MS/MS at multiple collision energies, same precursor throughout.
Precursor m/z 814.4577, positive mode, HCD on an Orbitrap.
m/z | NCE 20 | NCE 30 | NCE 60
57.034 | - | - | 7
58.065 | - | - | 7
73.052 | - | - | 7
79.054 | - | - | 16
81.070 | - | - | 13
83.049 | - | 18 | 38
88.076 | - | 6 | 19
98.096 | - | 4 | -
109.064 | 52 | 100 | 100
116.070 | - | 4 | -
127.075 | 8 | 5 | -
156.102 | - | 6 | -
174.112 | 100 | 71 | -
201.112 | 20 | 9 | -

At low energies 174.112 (C8H16NO3+) dominates the spectrum; 109.064 (C7H9O+) does so at high energies.
1. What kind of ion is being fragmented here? [M+H]+
2. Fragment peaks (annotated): 201.112 C10H17O4+, 174.112 C8H16NO3+, 109.064 C7H9O+, 88.076 C4H10NO+, 83.049 C5H7O+, 81.070 C6H9+, 79.054 C6H7+
3. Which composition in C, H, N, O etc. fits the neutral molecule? C41H67NO15
4. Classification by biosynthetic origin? Polyketides > Macrolides
5. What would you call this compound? Midecamycin
6. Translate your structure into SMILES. CC1(O)CC(OC2C(C)OC(OC3C(CC=O)CC(C)C(O)C=CC=CCC(C)OC(=O)CC(OC(=O)CC)C3OC)C(O)C2N(C)C)OC(C)C1OC(=O)CC
